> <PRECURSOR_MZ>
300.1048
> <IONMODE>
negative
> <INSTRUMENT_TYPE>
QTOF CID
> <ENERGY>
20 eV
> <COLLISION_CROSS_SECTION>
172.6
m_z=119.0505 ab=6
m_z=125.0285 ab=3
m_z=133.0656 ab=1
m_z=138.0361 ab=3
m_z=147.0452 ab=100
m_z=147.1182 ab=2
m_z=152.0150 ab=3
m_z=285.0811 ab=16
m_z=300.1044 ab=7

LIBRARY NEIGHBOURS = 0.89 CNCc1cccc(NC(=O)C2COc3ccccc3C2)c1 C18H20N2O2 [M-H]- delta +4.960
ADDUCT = [M-H]-
CANDIDATE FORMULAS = C11H24ClNO4S (+2.1 ppm), C17H16FNO3 (+2.2 ppm), C7H14F3N7O3 (+3.5 ppm), C12H16F5NO2 (+6.5 ppm), C12H25ClFNS2 (+6.6 ppm); 39 CHNOPSFCl formulas within 10 ppm
FORMULA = C17H16FNO3
FRAGMENTS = 285.0811 C16H12FNO3-, 147.0452 C9H7O2-, 119.0505 C8H7O-
NEUTRAL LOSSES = CH3 (a methyl radical) to 285.0811
GROUPS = amide, methoxy, benzene ring, aryl fluoride
SMILES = COc1ccc(NC(=O)C2COc3ccccc3C2)cc1F
